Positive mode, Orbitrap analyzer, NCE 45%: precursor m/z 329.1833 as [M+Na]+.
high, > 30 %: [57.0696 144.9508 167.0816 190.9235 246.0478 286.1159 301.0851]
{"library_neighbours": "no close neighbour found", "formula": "C17H26N2O3", "diagnostic_ions": "57.0696 = butyl cation", "smiles": "COCCNC(=O)NCC1(c2ccc(OC)cc2)CCCC1"}
